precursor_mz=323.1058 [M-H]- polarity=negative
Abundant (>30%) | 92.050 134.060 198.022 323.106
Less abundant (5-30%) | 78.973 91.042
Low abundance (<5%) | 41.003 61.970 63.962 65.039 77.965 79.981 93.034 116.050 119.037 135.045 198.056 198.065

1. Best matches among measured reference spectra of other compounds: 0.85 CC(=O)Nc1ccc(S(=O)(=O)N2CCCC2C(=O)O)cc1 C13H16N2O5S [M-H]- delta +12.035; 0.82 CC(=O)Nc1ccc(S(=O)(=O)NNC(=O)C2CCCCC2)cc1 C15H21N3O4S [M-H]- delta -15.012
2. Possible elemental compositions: C13H22FO6P (-2.2 ppm), C12H22Cl2N4O2 (+3.4 ppm), C15H20N2O4S (-4.0 ppm), C13H14F2N6O2 (-4.8 ppm); 31 CHNOPSFCl formulas within 5 ppm
3. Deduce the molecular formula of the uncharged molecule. C15H20N2O4S
4. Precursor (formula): C15H19N2O4S-
5. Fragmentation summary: 198.022 C8H8NO3S-; 92.050 C6H6N-; 91.042 C6H5N-; 78.973 HNO2S-; 77.965 NO2S-
6. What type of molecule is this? Organic oxygen compounds > Organooxygen compounds > Carbonyl compounds
7. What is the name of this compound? acetohexamide
8. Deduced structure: CC(=O)c1ccc(S(=O)(=O)NC(=O)NC2CCCCC2)cc1
9. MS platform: Orbitrap ID-X, MSn scans merged into one pseudo-MS2
10. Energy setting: merged NCE 20/30/40/60
